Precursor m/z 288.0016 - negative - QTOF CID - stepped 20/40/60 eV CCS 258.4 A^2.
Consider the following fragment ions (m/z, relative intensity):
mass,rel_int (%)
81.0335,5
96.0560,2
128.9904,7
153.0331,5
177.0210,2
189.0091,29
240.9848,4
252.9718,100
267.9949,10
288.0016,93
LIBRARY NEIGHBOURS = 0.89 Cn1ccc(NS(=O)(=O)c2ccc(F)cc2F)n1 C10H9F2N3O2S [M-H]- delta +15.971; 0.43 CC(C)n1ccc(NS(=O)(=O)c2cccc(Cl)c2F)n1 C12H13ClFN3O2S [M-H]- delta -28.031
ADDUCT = [M-H]-
FORMULA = C10H9ClFN3O2S
PRECURSOR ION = C10H8ClFN3O2S-
FRAGMENTS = 267.9949 C10H7ClN3O2S-; 252.9718 C9H4ClN3O2S-; 240.9848 C9H6ClN2O2S-; 128.9904 C6H3ClF-
NEUTRAL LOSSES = FH (hydrogen fluoride) to 267.9949
GROUPS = sulfonamide; benzene ring; pyrazole; aryl fluoride; aryl chloride
SMILES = Cn1ccc(NS(=O)(=O)c2cccc(Cl)c2F)n1
